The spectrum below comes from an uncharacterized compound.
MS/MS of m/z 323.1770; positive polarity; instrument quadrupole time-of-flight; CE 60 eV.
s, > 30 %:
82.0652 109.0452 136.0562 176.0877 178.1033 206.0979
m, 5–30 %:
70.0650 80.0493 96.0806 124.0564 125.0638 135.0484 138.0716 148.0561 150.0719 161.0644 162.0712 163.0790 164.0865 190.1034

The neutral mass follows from [M+H]+ as 323.1770 - 1.0073 = 322.1697 Da.
Mass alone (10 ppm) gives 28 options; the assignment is C17H23FN2O3, error +1.4 ppm, RDBE 7.
Key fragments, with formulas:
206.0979 C12H13FNO+, loss of C5H11NO2
178.1033 C11H13FN+, loss of C6H11NO3
176.0877 C11H11FN+, loss of C6H13NO3
148.0561 C9H7FN+, loss of C8H17NO3
136.0562 C8H7FN+, loss of C9H17NO3
109.0452 C7H6F+, loss of C10H18N2O3; fluorobenzyl
82.0652 C5H8N+, loss of C12H16FNO3
All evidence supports C17H23FN2O3 with the connectivity CCCN(CC(=O)O)C1CCCN(c2ccc(F)cc2C)C1=O.
